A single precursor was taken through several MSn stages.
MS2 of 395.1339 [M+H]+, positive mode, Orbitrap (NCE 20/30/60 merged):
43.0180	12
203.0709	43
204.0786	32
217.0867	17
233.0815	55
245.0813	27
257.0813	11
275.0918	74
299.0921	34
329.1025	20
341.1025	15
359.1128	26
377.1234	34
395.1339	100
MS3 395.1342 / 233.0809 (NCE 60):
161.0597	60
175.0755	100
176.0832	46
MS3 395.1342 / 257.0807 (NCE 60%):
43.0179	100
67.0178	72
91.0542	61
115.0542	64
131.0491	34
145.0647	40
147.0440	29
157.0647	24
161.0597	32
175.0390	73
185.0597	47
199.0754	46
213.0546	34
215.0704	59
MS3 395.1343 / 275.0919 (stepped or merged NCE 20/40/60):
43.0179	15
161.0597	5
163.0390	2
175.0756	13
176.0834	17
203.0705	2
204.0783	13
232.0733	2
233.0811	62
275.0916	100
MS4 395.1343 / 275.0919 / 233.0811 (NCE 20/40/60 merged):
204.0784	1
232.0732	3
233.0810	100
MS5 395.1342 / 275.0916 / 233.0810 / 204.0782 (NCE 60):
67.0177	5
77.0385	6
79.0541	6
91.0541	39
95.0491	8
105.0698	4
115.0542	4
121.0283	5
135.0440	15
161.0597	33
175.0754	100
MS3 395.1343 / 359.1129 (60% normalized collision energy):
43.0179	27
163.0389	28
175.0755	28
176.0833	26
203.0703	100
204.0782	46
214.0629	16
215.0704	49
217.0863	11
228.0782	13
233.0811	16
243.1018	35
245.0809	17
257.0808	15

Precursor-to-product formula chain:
C19H23O9+, minus C6H10O5 gives C13H13O4+
C19H23O9+, minus C4H10O5 gives C15H13O4+
C19H23O9+, minus C4H8O4 gives C15H15O5+, minus C2H2O gives C13H13O4+, minus CHO gives C12H12O3+
C19H23O9+, minus H4O2 gives C19H19O7+
{"formula": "C19H22O9", "class": "Carbohydrates and carbohydrate conjugates", "smiles": "CC(=O)Cc1cc(=O)c2c(C)cc(O)c(C3OC(CO)C(O)C(O)C3O)c2o1", "name": "Aloeresin B"}
